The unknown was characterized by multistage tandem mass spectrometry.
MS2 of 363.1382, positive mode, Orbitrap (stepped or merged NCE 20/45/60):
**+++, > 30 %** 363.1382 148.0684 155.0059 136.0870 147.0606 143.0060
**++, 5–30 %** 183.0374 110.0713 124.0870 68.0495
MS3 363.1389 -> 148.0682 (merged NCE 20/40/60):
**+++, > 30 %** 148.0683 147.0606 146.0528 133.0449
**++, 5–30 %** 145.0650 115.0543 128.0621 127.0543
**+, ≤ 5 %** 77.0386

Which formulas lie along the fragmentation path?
C18H21ClFN4O+ -(C8H12ClN4O)-> C10H9F+
1. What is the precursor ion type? [M+H]+
2. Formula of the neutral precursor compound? C18H20ClFN4O
3. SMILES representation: Cc1nnc2n1CC(C(=O)NCC1(c3ccc(F)cc3Cl)CC1)CC2
